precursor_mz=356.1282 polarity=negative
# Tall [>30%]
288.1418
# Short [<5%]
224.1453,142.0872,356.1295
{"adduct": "[M+Cl]-", "formula": "C17H23NO5", "rdbe": "7", "smiles": "COc1cc(C(=O)NC2CCOC(C)(C)C2)cc2c1OCCO2", "instrument": "Orbitrap ID-X", "collision_energy": "NCE 30%"}
